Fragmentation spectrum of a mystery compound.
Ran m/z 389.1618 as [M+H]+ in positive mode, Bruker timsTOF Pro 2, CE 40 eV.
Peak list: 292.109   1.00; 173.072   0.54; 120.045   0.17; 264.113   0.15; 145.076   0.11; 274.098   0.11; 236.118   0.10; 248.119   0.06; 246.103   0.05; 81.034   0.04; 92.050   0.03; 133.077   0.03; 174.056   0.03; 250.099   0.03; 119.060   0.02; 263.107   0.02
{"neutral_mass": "388.1535", "precursor_ion": "C22H21N4O3+", "fragments": "292.109 C17H14N3O2+; 274.098 C17H12N3O+; 264.113 C16H14N3O+; 248.119 C16H14N3+; 236.118 C15H14N3+; 173.072 C10H9N2O+; 145.076 C9H9N2+; 120.045 C7H6NO+", "formula": "C22H20N4O3", "rdbe": "15", "groups": "amide; aniline nitrogen; benzene ring; pyridine; furan; pyrimidine", "smiles": "Cc1ccc2nc(CNc3ccccc3C(=O)NCc3ccco3)cc(=O)n2c1"}
